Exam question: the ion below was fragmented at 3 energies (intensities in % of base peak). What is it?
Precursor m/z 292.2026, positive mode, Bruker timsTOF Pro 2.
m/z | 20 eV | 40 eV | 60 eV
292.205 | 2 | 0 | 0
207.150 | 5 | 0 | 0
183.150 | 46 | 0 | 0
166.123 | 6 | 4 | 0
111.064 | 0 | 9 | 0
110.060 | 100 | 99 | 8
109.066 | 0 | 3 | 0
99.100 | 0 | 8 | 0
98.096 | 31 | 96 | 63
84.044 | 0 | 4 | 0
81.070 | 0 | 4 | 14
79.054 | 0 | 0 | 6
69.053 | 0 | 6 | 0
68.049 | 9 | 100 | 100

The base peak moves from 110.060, C6H8NO+, at the lowest energy to 68.049, C4H6N+, at the highest.
Adduct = [M+H]+
Fragments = 183.150 C10H19N2O+; 110.060 C6H8NO+; 98.096 C6H12N+; 81.070 C6H9+; 68.049 C4H6N+
Formula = C16H25N3O2
Smiles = C1(NCc2c(C)noc2C)(C(=O)NCC=C)CCCCC1
